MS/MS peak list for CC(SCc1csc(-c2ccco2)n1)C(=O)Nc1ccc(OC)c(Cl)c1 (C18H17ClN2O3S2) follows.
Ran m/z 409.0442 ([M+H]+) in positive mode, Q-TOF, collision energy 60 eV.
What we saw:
164.017 999 C8H6NOS+
70.995 442 C3H3S+
94.029 86
136.022 71 C7H6NS+
109.011 39
152.017 20 C7H6NOS+
CCS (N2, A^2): 188.0
